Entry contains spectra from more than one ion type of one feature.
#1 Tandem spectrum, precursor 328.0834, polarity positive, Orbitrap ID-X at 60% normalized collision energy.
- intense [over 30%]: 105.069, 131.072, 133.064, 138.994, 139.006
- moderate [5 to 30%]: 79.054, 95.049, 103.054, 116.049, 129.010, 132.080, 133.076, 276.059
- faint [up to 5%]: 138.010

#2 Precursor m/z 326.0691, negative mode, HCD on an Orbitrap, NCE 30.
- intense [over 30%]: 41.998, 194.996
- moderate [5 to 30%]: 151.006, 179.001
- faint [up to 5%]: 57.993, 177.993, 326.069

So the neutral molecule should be 327.0761 from 328.0834 as [M+H]+, 327.0764 from 326.0691 as [M-H]-.
{"formula": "C17H14ClN3O2", "fragments": "from the [M-H]- precursor, 41.998 CNO-", "smiles": "Cc1ccc(-c2nonc2NC(=O)c2cccc(Cl)c2)cc1C"}
